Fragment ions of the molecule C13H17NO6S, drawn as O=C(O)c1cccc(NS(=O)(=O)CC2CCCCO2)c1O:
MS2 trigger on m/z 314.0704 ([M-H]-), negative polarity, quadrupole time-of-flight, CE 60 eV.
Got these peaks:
{"mz": [63.9623,64.9702,78.0350,97.0644,107.0373,151.0272,163.0458],
 "ab": [34,4,6,3,100,17,2]}
Ion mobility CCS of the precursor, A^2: 163.8
